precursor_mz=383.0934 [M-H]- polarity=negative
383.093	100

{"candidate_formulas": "C17H16N6O3S (+0.6 ppm), C21H17FO6 (-0.6 ppm), C16H21ClN4O3S (-4.2 ppm); 84 CHNOPSFCl formulas within 5 ppm", "formula": "C17H16N6O3S", "instrument": "Orbitrap ID-X", "collision_energy": "20% (normalized)"}
